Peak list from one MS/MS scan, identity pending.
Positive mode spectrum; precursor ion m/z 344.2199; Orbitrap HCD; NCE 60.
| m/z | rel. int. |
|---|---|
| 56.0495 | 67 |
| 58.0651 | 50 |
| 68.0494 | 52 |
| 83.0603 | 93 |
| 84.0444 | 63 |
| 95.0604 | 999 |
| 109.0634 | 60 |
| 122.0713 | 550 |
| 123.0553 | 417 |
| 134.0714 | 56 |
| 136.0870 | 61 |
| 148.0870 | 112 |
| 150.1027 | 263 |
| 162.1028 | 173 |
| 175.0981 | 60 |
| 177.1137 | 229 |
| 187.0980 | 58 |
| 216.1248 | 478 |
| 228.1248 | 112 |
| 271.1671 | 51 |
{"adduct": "[M+H]+", "neutral_mass": "343.2121", "fragments": "216.1248 C11H14N5+; 150.1027 C8H12N3+; 123.0553 C6H7N2O+; 122.0713 C6H8N3+; 95.0604 C5H7N2+", "formula": "C17H25N7O", "smiles": "CN(C)C(C(=O)N1CCCC(c2ccnc(N)n2)C1)c1cncn1C"}
